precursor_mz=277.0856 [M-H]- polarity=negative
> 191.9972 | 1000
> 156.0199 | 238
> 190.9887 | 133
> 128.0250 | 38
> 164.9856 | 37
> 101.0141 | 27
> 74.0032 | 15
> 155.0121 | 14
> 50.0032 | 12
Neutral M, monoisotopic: 278.0934. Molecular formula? C13H15ClN4O. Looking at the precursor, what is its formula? C13H14ClN4O-. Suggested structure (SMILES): CN(CC1CC1)C(=O)Nc1ccc(Cl)c2cn[nH]c12. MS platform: Orbitrap ID-X. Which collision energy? NCE 15/20/60 merged.
